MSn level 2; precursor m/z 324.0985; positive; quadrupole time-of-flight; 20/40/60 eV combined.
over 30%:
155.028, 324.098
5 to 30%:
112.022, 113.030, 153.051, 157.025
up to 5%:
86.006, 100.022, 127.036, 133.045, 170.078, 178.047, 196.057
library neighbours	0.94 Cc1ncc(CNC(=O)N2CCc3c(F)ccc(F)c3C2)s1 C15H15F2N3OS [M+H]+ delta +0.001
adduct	[M+H]+
formula	C15H15F2N3OS
fragments	155.028 C6H7N2OS+, 113.030 C5H7NS+, 112.022 C5H6NS+
rdbe	9
smiles	Cc1ncsc1CNC(=O)N1CCc2c(F)cc(F)cc2C1
